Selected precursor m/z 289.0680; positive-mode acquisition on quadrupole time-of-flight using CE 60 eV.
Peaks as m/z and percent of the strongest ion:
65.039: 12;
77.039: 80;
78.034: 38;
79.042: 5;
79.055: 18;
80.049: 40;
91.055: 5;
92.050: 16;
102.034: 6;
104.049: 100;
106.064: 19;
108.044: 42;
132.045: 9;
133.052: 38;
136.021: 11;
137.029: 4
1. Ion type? [M+H]+
2. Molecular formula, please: C11H16N2O3S2
3. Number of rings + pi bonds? 5
4. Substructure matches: amide; sulfonamide; thioether; benzene ring
5. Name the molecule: N-[4-(dimethylsulfamoyl)phenyl]-2-(methylsulfanyl)acetamide
6. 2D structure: CSCC(=O)Nc1ccc(S(=O)(=O)N(C)C)cc1
